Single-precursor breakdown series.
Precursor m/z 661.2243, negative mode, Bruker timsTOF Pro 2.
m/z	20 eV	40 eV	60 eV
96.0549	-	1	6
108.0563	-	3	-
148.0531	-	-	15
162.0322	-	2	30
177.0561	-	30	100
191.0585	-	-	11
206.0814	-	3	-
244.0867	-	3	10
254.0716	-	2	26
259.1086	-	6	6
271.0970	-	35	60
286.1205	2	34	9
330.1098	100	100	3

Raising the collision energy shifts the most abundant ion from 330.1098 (C16H16N3O5-) to 177.0561 (C10H9O3-).
Adduct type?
[2M-H]-
Assign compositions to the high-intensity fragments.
330.1098 C16H16N3O5-, 286.1205 C15H16N3O3-, 177.0561 C10H9O3-, 162.0322 C7H4N3O2-, 148.0531 C7H6N3O-
Neutral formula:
C16H17N3O5
Annotation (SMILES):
COc1ccc2c(c1)CC(C(=O)Nc1cnn(CC(=O)O)c1)CO2
